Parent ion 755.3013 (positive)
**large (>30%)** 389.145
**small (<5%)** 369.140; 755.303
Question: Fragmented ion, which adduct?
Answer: [2M+Na]+
Question: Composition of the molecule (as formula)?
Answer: C19H21F3N2O2
Question: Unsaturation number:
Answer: 9
Question: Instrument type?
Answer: Bruker timsTOF Pro 2
Question: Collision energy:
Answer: stepped 20/40/60 eV
Question: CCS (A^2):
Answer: 257.6
